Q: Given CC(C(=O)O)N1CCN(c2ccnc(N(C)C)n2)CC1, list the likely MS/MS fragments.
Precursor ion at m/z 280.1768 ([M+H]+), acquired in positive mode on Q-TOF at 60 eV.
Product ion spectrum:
moderate (5-30%)	70.066, 81.045, 97.077, 121.065, 139.098, 151.099, 163.098, 191.129
major (>30%)	93.045, 95.061, 122.072, 165.114
Ion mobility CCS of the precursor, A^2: 167.4
